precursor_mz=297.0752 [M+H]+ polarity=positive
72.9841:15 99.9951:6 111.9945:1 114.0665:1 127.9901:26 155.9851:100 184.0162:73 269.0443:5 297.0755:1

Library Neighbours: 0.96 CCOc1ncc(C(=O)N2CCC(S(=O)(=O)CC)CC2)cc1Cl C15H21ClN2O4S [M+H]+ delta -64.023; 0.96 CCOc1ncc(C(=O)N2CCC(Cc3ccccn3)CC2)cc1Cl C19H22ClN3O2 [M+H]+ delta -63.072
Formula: C12H13ClN4O3
Fragments: 269.0443 C10H10ClN4O3+, 184.0162 C8H7ClNO2+, 155.9851 C6H3ClNO2+, 127.9901 C5H3ClNO+, 99.9951 C4H3ClN+
Smiles: CCOc1ncc(C(=O)NCc2noc(C)n2)cc1Cl
Instrument: Bruker timsTOF Pro 2
Collision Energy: 20/40/60 eV combined
Ccs: 170.3
